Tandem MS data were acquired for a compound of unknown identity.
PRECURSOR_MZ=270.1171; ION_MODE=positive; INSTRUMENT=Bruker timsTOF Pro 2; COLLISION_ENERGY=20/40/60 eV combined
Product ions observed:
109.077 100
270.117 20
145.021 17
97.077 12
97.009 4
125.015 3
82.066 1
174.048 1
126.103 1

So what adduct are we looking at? [M+H]+. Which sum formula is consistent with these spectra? C11H13F2N5O. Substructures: amide; pyrazole. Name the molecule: 5-(difluoromethyl)-N-[(3,5-dimethyl-1H-pyrazol-4-yl)methyl]-1H-pyrazole-3-carboxamide. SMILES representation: Cc1n[nH]c(C)c1CNC(=O)c1cc(C(F)F)[nH]n1.
